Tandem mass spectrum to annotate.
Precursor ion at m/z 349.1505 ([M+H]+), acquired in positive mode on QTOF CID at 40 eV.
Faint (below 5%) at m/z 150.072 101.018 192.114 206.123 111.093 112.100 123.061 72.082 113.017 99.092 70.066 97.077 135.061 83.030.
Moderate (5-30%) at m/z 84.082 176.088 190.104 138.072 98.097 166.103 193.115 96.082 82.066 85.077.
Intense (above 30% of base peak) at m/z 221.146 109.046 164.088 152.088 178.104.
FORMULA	C17H21FN4OS
SMILES	O=C(CN1CCCN(Cc2ccccc2F)CC1)Nc1nccs1
